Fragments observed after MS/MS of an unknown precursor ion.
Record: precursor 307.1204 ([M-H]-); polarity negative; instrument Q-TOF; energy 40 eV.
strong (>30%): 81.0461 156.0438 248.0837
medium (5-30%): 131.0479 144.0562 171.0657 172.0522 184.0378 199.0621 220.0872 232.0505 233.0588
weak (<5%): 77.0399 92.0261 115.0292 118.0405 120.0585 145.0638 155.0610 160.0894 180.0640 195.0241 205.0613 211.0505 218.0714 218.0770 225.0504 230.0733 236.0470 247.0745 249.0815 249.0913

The [M-H]- assignment implies a neutral mass of 307.1204 + 1.0073 = 308.1277 Da.
Note: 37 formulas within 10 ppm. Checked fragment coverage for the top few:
C17H16N4O2 +1.1 ppm, 98%
C9H20N6O4S +3.3 ppm, 92%
C10H13FN10O +6.1 ppm, 99%
C15H15F3N4 +9.1 ppm, 91%
C13H12N10 +9.9 ppm, 91%
Fragment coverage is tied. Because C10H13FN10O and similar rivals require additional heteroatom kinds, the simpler C17H16N4O2 is chosen (+1.1 ppm; RDBE 12).
Fragment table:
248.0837 C15H10N3O-, loss of C2H5NO
199.0621 C10H7N4O-, loss of C7H8O
172.0522 C9H6N3O-, loss of C8H9NO
171.0657 C9H7N4-, loss of C8H8O2
144.0562 C8H6N3-, loss of C9H9NO2
81.0461 C4H5N2-, loss of C13H10N2O2
Substructure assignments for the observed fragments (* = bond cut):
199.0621 *C(=O)Nc1cnccc1-n1cc(C)cn1
171.0657 *Nc1cnccc1-n1cc(C)cn1
144.0562 *c1cnn(-c2ccncc2*)c1
81.0461 *n1cc(C)cn1
Taken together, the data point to COc1ccccc1C(=O)Nc1cnccc1-n1cc(C)cn1 (C17H16N4O2).
